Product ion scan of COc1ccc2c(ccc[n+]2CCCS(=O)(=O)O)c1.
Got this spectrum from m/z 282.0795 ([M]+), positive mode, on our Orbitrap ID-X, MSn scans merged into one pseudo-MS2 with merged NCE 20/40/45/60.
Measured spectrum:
m/z 41.0387(0.05) "C3H5+"; 59.0492(0.04); 89.0386(0.19); 90.0465(0.14); 103.0543(0.02); 117.0574(0.82) "C8H7N+"; 123.0112(0.08) "C3H7O3S+"; 130.0653(0.03) "C9H8N+"; 145.0524(0.26) "C9H7NO+"; 154.0653(0.04) "C11H8N+"; 156.0810(0.03) "C11H10N+"; 157.0888(0.18) "C11H11N+"; 158.0603(0.03) "C10H8NO+"; 160.0759(1.00) "C10H10NO+"; 173.0839(0.05) "C11H11NO+"; 185.0839(0.03) "C12H11NO+"; 200.1074(0.21) "C13H14NO+"; 282.0799(0.51) "C13H16NO4S+"
